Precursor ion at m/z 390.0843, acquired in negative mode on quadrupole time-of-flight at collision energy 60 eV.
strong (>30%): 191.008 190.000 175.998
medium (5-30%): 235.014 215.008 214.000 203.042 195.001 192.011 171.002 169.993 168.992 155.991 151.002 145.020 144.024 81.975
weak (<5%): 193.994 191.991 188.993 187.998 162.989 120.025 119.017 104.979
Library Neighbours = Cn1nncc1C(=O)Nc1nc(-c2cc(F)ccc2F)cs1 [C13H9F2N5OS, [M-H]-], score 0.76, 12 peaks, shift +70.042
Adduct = [M-H]-
Neutral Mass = 391.0915
Formula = C17H15F2N5O2S
Groups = amide, benzene ring, thiazole, aryl fluoride
Smiles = CC1(Cn2cc(C(=O)Nc3nc(-c4cc(F)ccc4F)cs3)nn2)COC1
Name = N-[4-(2,5-difluorophenyl)-1,3-thiazol-2-yl]-1-[(3-methyloxetan-3-yl)methyl]-1H-1,2,3-triazole-4-carboxamide
